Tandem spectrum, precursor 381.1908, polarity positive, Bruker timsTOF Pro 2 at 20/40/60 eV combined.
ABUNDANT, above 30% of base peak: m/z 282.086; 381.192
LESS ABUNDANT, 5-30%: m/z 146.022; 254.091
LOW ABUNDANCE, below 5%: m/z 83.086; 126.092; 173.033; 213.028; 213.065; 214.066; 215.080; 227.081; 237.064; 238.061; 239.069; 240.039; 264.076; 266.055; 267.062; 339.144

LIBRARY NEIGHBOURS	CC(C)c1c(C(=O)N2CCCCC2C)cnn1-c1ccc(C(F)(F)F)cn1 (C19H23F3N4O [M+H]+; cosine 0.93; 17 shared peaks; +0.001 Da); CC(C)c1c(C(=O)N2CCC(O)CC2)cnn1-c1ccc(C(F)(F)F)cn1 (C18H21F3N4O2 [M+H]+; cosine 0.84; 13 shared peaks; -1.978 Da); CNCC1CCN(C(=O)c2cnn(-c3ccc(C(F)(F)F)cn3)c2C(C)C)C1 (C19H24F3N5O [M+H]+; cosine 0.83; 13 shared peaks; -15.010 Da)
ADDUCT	[M+H]+
CANDIDATE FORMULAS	C15H29ClN4O5 (+2.3 ppm), C19H23F3N4O (+3.0 ppm), C11H25ClN10O3 (+9.4 ppm); 72 CHNOPSFCl formulas within 10 ppm
FORMULA	C19H23F3N4O
FRAGMENTS	282.086 C13H11F3N3O+; 254.091 C12H11F3N3+; 146.022 C6H3F3N+
SMILES	C1CN(C(=O)c2cnn(-c3ccc(C(F)(F)F)cn3)c2C(C)C)CC1(C)C
